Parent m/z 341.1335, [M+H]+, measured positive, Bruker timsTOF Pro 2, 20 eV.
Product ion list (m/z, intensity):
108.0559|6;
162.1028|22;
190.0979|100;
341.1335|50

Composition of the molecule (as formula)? C14H15F3N6O
Which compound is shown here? 1-(pyrazin-2-yl)-N-[3-(trifluoromethyl)-1H-pyrazol-5-yl]piperidine-4-carboxamide
Compound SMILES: [nH]1nc(C(F)(F)F)cc1NC(=O)C1CCN(c2cnccn2)CC1
